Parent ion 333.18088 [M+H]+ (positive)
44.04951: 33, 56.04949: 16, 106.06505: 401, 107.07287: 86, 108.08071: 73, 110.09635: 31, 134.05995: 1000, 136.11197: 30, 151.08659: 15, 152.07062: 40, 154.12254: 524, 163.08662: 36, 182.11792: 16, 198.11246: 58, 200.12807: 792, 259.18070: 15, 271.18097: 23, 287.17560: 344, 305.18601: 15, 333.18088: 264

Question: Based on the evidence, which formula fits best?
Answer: C18H24N2O4
Question: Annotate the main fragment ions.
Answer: 287.17560 C17H23N2O2+, 200.12807 C10H18NO3+, 154.12254 C9H16NO+, 134.05995 C8H8NO+, 106.06505 C7H8N+
Question: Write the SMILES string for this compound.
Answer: Cc1ccncc1CC(=O)N1CCC(C2CCC(C(=O)O)O2)CC1
Question: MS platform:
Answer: Orbitrap ID-X
Question: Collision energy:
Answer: NCE 45%
